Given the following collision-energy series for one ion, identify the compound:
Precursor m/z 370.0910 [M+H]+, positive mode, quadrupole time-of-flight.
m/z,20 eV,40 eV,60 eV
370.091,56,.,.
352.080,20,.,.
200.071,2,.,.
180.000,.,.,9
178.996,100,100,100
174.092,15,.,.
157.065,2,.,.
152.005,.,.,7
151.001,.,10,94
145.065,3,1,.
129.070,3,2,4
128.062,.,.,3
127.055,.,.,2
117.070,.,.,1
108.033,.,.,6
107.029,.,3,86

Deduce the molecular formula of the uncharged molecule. C20H16FNO3S. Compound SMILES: O=C(O)C1CN(C(=O)c2cc3cc(F)ccc3s2)CC1c1ccccc1.
